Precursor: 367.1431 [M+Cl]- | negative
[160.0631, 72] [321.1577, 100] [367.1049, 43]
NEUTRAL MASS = 332.1736
FORMULA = C18H24N2O4
SMILES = Cc1c(C)c2ccc(OCC(=O)NCCN(C)C)c(C)c2oc1=O
INSTRUMENT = Orbitrap ID-X
COLLISION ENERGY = merged NCE 15/20/60
